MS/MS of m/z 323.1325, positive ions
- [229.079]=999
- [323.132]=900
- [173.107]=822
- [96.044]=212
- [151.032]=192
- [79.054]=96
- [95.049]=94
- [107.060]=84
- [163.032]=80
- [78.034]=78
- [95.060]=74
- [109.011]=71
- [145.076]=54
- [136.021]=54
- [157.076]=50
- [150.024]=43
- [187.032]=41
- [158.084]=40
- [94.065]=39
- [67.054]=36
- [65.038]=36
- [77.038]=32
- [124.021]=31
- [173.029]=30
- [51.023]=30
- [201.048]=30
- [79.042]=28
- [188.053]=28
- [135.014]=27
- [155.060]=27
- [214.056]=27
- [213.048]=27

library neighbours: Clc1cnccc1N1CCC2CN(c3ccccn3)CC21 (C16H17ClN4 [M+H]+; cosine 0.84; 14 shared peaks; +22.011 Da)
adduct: [M+H]+
formula: C18H18N4S
rdbe: 12
smiles: c1ccc(N2CC3CCN(c4nc5ccccc5s4)C3C2)nc1
name: 2-[5-(pyridin-2-yl)-octahydropyrrolo[2,3-c]pyrrol-1-yl]-1,3-benzothiazole
instrument: Orbitrap ID-X, MSn scans merged into one pseudo-MS2
collision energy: NCE 20/40/45/60 merged
